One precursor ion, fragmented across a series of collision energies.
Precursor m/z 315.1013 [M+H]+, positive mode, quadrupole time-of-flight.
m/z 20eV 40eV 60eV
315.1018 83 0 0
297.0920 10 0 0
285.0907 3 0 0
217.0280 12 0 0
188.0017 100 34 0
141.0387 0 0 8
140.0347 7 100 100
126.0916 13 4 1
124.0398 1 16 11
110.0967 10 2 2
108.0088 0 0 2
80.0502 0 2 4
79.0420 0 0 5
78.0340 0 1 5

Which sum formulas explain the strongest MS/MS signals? 297.0920 C13H17N2O4S+; 217.0280 C7H9N2O4S+; 188.0017 C6H6NO4S+; 126.0916 C7H12NO+; 124.0398 C6H6NO2+; 110.0967 C7H12N+. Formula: C13H18N2O5S. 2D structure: Cn1cc(S(=O)(=O)N2CCC3(CCOC3)C2)cc1C(=O)O.
